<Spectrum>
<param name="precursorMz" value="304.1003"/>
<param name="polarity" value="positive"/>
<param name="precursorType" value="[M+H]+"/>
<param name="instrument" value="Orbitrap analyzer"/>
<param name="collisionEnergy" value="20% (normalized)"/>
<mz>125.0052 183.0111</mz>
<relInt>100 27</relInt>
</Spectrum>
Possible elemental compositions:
C16H17NO3S (+0.4 ppm), C10H23Cl2N3OS (-2.9 ppm), C11H18ClN5OS (+3.2 ppm), C10H18N5O2PS (+3.8 ppm); 23 CHNOPSFCl formulas within 5 ppm
Which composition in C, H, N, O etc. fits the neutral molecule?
C16H17NO3S
Candidate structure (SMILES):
CCN(C(=O)COC(=O)c1ccc(C)s1)c1ccccc1
